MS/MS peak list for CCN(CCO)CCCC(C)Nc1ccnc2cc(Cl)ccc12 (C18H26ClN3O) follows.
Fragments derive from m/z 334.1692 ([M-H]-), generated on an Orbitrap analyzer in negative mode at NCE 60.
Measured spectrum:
mz           I
=========================
68.0501      3
176.0272     4
177.0220     100
203.0378     6
